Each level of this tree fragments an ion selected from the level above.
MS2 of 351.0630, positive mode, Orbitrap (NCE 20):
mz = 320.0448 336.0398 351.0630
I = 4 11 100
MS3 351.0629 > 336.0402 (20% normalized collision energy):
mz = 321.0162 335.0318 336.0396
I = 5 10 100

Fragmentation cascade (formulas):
C17H16ClO6+ -(CH3)-> C16H13ClO6+
ADDUCT: [M+H]+
FORMULA: C17H15ClO6
NP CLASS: Polyketides; Aromatic polyketides; Griseofulvins
SMILES: C1(OC)=CC(=O)C=C(C)C12Oc1c(Cl)c(OC)cc(OC)c1C2=O
NAME: Dehydrogriseofulvin
REPORTED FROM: Penicillium concentricum
